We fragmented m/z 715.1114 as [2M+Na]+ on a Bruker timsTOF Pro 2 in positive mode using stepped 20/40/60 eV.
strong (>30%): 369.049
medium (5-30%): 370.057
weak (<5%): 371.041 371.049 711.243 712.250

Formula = C14H13F3N2O3S
